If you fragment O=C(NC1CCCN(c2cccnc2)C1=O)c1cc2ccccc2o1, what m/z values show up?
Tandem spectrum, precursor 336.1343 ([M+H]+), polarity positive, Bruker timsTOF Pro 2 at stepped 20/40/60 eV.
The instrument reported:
weak, up to 5%: 105.045 [C6H5N2+], 262.098 [C16H12N3O+], 191.105, 78.035 [C5H4N+], 318.124 [C19H16N3O2+], 107.061 [C6H7N2+], 290.093 [C17H12N3O2+]
medium, 5 to 30%: 145.029 [C9H5O2+], 89.039 [C7H5+]
strong, over 30%: 336.136 [C19H18N3O3+], 147.092 [C9H11N2+]
